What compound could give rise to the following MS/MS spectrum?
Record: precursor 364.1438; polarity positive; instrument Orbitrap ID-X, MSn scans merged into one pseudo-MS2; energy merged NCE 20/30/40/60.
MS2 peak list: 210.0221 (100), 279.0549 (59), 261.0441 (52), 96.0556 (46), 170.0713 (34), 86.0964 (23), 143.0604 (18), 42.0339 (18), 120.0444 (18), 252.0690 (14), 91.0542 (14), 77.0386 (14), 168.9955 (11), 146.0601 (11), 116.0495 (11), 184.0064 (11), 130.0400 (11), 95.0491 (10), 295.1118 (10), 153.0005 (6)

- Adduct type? [M+H]+
- Parent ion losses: C5H11N (piperidine) to 279.0549
- Proposed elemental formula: C16H21N5O3S
- Which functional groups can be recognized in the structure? amide; sulfonamide; benzene ring; piperidine
- Which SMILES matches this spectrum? c1cccc(C(=O)NCCn2cncn2)c1S(=O)(=O)N1CCCCC1
